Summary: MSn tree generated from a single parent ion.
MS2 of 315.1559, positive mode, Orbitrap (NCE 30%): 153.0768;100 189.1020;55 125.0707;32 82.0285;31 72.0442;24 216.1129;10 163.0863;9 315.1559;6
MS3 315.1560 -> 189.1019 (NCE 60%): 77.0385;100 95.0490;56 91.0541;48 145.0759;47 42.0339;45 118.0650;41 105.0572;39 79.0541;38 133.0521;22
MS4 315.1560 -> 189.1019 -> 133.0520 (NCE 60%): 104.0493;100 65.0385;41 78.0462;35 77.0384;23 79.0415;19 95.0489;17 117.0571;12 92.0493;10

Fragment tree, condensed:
C15H19N6O2+ -(C4H6N4O)-> C11H13N2O+
adduct	[M+H]+
formula	C15H18N6O2
smiles	Cc1nn(CCNC(=O)c2cn(C)nn2)c(C)c1-c1ccco1
